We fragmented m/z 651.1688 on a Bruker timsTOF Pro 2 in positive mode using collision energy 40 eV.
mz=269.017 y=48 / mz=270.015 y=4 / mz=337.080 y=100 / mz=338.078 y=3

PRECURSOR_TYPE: [2M+Na]+
Formula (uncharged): C14H16F2N2O2S
Structural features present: nitrile; sulfonamide; benzene ring; aryl fluoride
2D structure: CC(C1CC1)N(CCC#N)S(=O)(=O)c1cccc(F)c1F
